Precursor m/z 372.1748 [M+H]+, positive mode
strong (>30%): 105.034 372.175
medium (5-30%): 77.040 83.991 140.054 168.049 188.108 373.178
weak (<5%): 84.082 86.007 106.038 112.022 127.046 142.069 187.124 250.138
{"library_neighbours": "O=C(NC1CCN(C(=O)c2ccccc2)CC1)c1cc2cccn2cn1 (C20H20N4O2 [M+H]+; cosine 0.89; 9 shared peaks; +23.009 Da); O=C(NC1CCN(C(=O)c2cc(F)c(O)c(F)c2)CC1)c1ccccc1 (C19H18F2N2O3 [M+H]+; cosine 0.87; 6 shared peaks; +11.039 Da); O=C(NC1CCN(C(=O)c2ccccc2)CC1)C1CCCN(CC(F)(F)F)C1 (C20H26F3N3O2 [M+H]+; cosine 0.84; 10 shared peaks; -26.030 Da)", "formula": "C20H25N3O2S", "smiles": "CC(C)(C)c1ncc(C(=O)NC2CCN(C(=O)c3ccccc3)CC2)s1", "instrument": "Bruker timsTOF Pro 2", "collision_energy": "20/40/60 eV combined", "ccs": "193.3"}
